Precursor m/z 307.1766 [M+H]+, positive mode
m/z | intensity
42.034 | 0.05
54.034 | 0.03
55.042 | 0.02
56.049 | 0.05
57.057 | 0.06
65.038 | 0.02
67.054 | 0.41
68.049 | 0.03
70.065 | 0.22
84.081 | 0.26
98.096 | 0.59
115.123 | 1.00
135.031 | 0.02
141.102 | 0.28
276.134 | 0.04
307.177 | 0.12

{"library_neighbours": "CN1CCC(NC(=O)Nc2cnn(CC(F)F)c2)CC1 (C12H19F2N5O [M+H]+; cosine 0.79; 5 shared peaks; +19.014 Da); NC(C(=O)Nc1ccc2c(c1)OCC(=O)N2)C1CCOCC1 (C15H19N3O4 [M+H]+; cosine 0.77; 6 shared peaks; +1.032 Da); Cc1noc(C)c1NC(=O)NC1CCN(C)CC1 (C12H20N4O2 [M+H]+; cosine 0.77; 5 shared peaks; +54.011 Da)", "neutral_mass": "306.1692", "formula": "C15H22N4O3", "smiles": "c1(NC(=O)OC)cccc(NC(=O)NCC2(NC)CCC2)c1", "instrument": "Orbitrap ID-X, MSn scans merged into one pseudo-MS2", "collision_energy": "stepped or merged NCE 20/30/40/60"}
